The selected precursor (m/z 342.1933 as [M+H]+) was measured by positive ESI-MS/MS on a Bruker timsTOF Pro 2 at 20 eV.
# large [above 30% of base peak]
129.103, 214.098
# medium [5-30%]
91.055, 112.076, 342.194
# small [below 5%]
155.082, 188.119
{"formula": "C18H23N5O2", "smiles": "C(N)(=O)C1CCN(C(=O)Nc2cc(C)nn2Cc2ccccc2)CC1"}
